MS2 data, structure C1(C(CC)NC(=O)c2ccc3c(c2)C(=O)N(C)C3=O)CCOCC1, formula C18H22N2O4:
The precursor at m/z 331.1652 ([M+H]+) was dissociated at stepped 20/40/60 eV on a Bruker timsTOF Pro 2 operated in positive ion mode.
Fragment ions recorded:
strong (>30%): 103.0183 188.0347 205.0614 331.1660
medium (5-30%): 67.0546 75.0233 81.0703 83.0858 109.1016 127.1120 148.0396 160.0397 162.0554 245.0921
weak (<5%): 71.0493 97.1013 120.0453 133.0292
